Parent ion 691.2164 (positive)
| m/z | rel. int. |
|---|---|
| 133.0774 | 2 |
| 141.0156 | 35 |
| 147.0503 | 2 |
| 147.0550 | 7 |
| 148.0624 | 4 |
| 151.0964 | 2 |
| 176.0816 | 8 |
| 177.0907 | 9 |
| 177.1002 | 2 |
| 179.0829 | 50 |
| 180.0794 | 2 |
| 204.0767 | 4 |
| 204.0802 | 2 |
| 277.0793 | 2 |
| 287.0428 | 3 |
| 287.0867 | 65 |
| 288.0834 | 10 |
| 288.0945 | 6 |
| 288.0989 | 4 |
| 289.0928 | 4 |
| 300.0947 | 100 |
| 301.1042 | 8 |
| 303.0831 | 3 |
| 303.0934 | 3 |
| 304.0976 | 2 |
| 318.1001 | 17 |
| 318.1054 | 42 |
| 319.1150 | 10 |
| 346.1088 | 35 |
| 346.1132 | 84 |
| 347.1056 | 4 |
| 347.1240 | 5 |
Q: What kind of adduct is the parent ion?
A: [2M+H]+
Q: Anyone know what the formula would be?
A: C16H13F2N5O2
Q: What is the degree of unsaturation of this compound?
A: 12
Q: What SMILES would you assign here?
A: COc1ccc(NC(=O)c2ccc(F)cc2F)cc1-n1nnnc1C
Q: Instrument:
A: Bruker timsTOF Pro 2
Q: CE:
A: 40 eV
Q: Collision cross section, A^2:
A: 265.0
